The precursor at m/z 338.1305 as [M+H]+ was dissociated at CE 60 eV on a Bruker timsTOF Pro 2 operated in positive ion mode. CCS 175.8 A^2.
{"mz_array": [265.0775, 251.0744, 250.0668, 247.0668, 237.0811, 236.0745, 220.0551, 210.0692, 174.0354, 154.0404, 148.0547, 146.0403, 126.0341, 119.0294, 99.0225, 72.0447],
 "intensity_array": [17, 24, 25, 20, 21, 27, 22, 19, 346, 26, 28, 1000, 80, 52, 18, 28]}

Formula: C19H16FN3O2
Smiles: c1cc2ncc(C(=O)Nc3cccc(C(=O)N(C)C)c3)cc2cc1F
